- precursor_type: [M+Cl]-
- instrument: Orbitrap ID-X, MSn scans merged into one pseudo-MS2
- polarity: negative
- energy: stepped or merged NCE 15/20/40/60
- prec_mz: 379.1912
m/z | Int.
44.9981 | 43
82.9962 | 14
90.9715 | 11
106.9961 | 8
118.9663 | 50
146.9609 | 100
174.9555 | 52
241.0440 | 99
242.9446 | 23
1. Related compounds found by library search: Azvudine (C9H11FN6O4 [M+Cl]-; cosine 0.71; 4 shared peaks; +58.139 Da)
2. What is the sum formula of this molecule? C19H28N4O2
3. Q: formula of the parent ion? C19H28ClN4O2-
4. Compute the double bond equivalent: 8
5. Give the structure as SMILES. CN1CCN(C(=O)c2ccccc2NC(=O)NC2CCCCC2)CC1
